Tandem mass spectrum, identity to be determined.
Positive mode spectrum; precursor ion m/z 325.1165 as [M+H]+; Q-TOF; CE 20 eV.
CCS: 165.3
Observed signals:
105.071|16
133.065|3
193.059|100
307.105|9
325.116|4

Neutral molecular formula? C16H15F3N2O2
Detected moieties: amide, benzene ring, pyridine, trifluoromethyl
Compound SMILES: O=C(CCc1ccccc1)Nc1cccn(CC(F)(F)F)c1=O
Compound: N-[2-oxo-1-(2,2,2-trifluoroethyl)-1,2-dihydropyridin-3-yl]-3-phenylpropanamide
